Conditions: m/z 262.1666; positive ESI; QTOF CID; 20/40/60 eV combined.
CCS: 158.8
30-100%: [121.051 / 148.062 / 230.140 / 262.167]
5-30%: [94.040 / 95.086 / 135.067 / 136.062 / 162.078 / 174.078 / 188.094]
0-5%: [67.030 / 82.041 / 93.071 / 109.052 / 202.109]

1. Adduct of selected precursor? [M+H]+
2. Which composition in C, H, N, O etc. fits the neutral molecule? C13H19N5O
3. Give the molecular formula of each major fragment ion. 230.140 C12H16N5+; 148.062 C6H6N5+; 121.051 C5H5N4+
4. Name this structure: 4-(methoxymethyl)-1-{[1,2,4]triazolo[4,3-a]pyrazin-8-yl}azepane
5. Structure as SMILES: COCC1CCCN(c2nccn3cnnc23)CC1
